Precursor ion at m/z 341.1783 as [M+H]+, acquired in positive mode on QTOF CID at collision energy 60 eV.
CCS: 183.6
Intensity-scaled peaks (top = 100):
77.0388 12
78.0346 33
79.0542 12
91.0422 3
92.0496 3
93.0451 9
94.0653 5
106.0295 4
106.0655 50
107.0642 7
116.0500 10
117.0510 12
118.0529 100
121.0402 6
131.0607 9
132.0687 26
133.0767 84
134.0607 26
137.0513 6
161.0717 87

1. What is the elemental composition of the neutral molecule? C19H21FN4O
2. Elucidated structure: O=C(Nc1c(F)cccc1N1CCCC1)c1ccc(NC2CC2)nc1
